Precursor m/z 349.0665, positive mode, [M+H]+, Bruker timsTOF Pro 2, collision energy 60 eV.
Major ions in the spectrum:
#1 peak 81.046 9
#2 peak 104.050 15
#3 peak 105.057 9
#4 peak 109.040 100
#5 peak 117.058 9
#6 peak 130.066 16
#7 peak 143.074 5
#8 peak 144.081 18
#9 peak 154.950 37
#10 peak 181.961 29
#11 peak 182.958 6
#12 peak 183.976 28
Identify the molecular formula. C15H17BrN4O
Which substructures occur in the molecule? amide, aniline nitrogen, benzene ring, pyrrolidine, imidazole, aryl bromide
Best-matching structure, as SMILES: Cn1cnc(C(=O)NC2CCN(c3ccccc3Br)C2)c1
